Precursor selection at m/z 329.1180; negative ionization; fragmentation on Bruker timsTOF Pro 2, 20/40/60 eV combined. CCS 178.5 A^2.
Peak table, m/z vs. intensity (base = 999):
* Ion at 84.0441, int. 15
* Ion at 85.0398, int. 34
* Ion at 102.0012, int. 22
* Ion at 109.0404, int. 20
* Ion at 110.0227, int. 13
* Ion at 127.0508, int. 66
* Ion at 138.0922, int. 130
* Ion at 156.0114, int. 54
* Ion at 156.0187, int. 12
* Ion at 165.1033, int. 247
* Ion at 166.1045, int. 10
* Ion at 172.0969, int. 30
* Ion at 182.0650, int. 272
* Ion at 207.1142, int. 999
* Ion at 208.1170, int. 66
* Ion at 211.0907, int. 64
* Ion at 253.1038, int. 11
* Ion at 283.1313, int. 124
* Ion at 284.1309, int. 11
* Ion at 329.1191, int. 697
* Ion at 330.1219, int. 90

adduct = [M-H]-
precursor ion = C14H21N2O5S-
formula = C14H22N2O5S
rdbe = 5
groups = carboxylic acid, amide, methoxy, thioether, piperidine
name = 1-(3-acetyl-1,3-thiazolidine-4-carbonyl)-4-(methoxymethyl)piperidine-4-carboxylic acid
smiles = CC(=O)N1CSCC1C(=O)N1CCC(COC)(C(=O)O)CC1
